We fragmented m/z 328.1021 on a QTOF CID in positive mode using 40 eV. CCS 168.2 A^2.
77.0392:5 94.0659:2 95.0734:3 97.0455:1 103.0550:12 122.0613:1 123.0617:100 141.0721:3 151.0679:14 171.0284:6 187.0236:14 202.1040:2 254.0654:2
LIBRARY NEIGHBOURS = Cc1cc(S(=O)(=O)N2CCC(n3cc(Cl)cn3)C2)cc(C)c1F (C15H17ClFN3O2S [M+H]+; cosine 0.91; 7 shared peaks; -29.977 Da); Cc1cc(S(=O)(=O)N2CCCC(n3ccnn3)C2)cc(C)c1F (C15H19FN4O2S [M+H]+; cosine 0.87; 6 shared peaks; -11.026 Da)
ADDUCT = [M+H]+
CANDIDATE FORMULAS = C15H18FNO4S (+2.3 ppm), C16H11F2N5O (+5.1 ppm), C15H15F2NO5 (+9.2 ppm); 62 CHNOPSFCl formulas within 10 ppm
FORMULA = C15H18FNO4S
FRAGMENTS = 187.0236 C8H8FO2S+; 171.0284 C8H8FOS+; 123.0617 C8H8F+
SMILES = Cc1cc(S(=O)(=O)N2C3CCC2C(C(=O)O)C3)cc(C)c1F
